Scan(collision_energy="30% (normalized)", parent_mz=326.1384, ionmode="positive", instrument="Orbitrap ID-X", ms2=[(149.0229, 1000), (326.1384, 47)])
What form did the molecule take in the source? [M+H]+. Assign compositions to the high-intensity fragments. 149.0229 C8H5O3+. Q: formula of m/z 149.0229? C8H5O3+. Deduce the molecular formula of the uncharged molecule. C19H19NO4. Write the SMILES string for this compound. CN(CC1Cc2ccccc2CO1)C(=O)c1ccc2c(c1)OCO2.
